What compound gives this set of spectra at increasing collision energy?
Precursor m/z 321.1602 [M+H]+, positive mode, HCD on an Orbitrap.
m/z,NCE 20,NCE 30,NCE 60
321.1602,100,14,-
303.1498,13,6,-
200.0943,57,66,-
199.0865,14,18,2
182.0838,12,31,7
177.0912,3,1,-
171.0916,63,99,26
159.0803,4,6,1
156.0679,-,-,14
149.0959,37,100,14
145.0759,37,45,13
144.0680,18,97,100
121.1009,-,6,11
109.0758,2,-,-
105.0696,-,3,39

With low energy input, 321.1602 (C20H21N2O2+) is the prominent product ion; with high energy input, 144.0680 (C9H8N2+) is.
Elemental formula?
C20H20N2O2
Compound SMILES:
Cc1ccc(OC(C)C(=O)Nc2cccc3cccnc23)c(C)c1
